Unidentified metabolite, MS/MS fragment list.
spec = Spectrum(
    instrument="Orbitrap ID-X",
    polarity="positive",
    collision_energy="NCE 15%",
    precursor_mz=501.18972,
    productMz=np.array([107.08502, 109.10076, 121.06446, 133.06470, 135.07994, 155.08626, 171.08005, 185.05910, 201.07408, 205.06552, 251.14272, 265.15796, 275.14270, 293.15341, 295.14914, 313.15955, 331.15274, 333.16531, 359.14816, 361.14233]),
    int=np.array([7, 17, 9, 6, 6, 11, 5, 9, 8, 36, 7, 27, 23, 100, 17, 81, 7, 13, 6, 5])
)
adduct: [M+H]+
formula: C25H31F3O5S
class: Lipids and lipid-like molecules > Steroids and steroid derivatives > Steroid esters
smiles: CCC(=O)OC1(C(=O)SCF)C(C)CC2C3CC(F)C4=CC(=O)C=CC4(C)C3(F)C(O)CC21C
name: Fluticasone propionate
